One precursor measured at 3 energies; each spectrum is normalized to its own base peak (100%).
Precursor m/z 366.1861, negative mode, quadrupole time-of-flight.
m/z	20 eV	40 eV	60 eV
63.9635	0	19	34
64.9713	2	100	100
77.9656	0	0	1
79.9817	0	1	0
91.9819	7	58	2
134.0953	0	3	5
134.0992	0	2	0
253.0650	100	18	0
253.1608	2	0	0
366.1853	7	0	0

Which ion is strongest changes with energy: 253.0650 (C11H13N2O3S-) at the low end, 64.9713 (HO2S-) at the high end.
How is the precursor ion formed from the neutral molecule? [M-H]-. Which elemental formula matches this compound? C18H29N3O3S. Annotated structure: Cc1cc(C)c(NC(=O)CNS(=O)(=O)N(C)C2CCCCC2)c(C)c1.
